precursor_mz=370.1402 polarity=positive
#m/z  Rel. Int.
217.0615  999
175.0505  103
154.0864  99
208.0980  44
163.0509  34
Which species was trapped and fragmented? [M+H]+
Formulas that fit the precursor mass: C19H19N3O5 (+1.2 ppm), C9H17F6N7O2 (-5.1 ppm), C15H29FNO2PS2 (-8.7 ppm), C16H29ClFNOS2 (-9.2 ppm); 96 CHNOPSFCl formulas within 10 ppm
Write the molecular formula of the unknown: C19H19N3O5
Annotated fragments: 217.0615 C11H9N2O3+, 208.0980 C11H14NO3+, 175.0505 C9H7N2O2+, 163.0509 C8H7N2O2+, 154.0864 C8H12NO2+
What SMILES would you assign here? COc1ccc(OC)c(NC(=O)CCn2[nH]c(=O)c3ccccc3c2=O)c1
Instrument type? Bruker timsTOF Pro 2
Which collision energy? 20 eV
Collision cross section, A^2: 190.7
